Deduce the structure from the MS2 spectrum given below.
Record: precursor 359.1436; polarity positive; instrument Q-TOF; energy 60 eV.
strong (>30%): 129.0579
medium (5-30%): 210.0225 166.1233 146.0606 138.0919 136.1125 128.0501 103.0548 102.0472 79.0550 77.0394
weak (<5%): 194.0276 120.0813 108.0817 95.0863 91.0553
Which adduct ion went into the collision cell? [M+H]+. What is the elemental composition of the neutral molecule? C19H22N2O3S. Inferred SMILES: O=S(=O)(c1cccc2ccncc12)N1CCOC2(CC3CCC2C3)C1.
